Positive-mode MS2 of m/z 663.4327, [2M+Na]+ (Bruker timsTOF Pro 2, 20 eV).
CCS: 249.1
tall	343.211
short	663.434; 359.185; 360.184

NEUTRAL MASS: 320.2212
FORMULA: C17H28N4O2
